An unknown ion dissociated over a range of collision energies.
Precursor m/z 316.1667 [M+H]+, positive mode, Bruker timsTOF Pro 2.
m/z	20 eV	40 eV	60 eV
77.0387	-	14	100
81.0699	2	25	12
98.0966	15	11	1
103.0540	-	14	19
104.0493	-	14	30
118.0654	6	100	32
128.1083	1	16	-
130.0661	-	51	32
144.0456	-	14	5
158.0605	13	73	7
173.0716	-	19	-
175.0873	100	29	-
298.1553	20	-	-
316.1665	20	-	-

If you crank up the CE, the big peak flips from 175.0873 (C10H11N2O+) to 77.0387 (C6H5+).
{"formula": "C17H21N3O3", "smiles": "c1(-c2ccccc2)cc(CNC(=O)NC2CCC(O)CC2)on1"}
